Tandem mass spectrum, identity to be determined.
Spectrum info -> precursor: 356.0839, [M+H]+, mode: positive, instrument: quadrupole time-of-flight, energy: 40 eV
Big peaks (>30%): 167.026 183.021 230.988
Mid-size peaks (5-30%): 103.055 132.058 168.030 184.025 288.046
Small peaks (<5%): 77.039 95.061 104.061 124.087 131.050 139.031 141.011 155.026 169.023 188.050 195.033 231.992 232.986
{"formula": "C15H18ClN3O3S", "smiles": "CC1Cc2cc(S(=O)(=O)N(C)CCn3cccn3)cc(Cl)c2O1", "name": "7-chloro-N,2-dimethyl-N-[2-(1H-pyrazol-1-yl)ethyl]-2,3-dihydro-1-benzofuran-5-sulfonamide"}
